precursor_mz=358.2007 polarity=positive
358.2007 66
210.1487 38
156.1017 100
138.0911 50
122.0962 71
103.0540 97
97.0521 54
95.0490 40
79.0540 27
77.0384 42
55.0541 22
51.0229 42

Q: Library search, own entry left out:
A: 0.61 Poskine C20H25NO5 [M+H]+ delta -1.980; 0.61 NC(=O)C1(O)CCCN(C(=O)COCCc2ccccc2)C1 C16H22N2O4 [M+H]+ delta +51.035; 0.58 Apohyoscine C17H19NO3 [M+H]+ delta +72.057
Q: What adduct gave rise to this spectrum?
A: [M]+
Q: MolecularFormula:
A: C21H28NO4+
Q: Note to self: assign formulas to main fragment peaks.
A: 156.1017 C8H14NO2+, 138.0911 C8H12NO+, 122.0962 C8H12N+, 103.0540 C8H7+, 97.0521 C5H7NO+, 95.0490 C6H7O+, 77.0384 C6H5+, 51.0229 C4H3+
Q: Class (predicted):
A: Hydroxy acids and derivatives / Beta hydroxy acids and derivatives
Q: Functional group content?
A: ester; alcohol; quaternary ammonium; benzene ring; piperidine; morpholine; pyrrolidine
Q: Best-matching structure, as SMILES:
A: C[N+]1(CC2CC2)C2CC(OC(=O)C(CO)c3ccccc3)CC1C1OC12
Q: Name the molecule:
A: cimetropium
Q: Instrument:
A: Orbitrap ID-X, MSn scans merged into one pseudo-MS2
Q: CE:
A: stepped or merged NCE 20/30/40/60
